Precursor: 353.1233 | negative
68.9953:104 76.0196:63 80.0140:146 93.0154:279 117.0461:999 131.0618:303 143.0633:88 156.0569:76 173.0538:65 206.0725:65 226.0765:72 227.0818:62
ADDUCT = [M-H]-
NEUTRAL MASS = 354.1304
CANDIDATE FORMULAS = C16H17F3N4O2 (+0.6 ppm), C15H22ClF3N2O2 (-4.6 ppm), C14H25ClFN2O3P (+8.6 ppm); 81 CHNOPSFCl formulas within 10 ppm
FORMULA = C16H17F3N4O2
FRAGMENTS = 131.0618 C8H7N2-, 117.0461 C7H5N2-, 80.0140 C4H2NO-
SMILES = FC(F)(F)C1CCC(NC(=O)c2ccc(C#N)c(C)n2)CN1C(C)=O
INSTRUMENT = Bruker timsTOF Pro 2
COLLISION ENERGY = 60 eV
CCS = 182.9
